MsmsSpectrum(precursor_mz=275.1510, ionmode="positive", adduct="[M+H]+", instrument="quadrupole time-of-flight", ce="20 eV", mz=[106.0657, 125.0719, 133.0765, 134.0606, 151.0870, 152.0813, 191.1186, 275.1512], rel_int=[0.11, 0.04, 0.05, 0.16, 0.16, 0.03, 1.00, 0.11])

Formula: C14H18N4O2
Smiles: c1c(CC)ccnc1C(=O)NC(C)(C)c1nc(C)no1
Name: 4-ethyl-N-[2-(3-methyl-1,2,4-oxadiazol-5-yl)propan-2-yl]pyridine-2-carboxamide
